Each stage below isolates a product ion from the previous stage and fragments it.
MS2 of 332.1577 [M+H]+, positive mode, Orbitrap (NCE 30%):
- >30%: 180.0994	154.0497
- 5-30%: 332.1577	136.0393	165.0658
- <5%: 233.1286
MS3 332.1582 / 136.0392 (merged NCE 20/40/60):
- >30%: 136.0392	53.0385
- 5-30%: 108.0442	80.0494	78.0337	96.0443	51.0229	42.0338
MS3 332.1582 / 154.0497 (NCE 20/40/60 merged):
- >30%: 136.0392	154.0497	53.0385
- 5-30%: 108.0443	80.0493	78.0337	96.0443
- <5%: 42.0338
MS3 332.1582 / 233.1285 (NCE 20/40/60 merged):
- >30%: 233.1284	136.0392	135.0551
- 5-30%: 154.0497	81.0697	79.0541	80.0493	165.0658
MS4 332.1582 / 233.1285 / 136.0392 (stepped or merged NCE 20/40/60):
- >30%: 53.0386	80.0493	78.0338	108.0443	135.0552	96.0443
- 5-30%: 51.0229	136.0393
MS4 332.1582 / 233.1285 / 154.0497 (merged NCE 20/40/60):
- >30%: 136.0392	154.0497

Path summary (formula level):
C15H21F3N3O2+, minus C8H15F3N2 gives C7H6NO2+
C15H21F3N3O2+, minus C2H4F3N gives C13H17N2O2+, minus C6H11N gives C7H6NO2+
Anyone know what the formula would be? C15H20F3N3O2
Report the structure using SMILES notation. Cn1cccc(C(=O)NCC2CCN(CC(F)(F)F)CC2)c1=O
